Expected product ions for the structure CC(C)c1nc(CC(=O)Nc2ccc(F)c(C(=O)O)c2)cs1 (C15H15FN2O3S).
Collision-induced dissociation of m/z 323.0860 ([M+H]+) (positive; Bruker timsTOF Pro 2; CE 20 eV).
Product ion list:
Low (up to 5%): 115.087. Mid (5 to 30%): 142.049; 168.048; 203.119; 305.075. High (over 30%): 138.036; 140.053; 323.087.
